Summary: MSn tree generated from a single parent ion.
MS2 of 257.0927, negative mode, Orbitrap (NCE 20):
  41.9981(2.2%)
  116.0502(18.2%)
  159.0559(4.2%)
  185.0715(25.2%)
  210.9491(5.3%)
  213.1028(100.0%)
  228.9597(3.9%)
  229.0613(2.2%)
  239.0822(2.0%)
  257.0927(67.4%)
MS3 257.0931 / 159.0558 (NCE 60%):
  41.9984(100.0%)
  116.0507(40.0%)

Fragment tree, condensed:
C14H13N2O3-, minus C5H6O2 gives C9H7N2O-
Adduct: [M-H]-
Formula: C14H14N2O3
Smiles: O=C(NC1(C(=O)O)CCC1)c1cc2ccccc2[nH]1
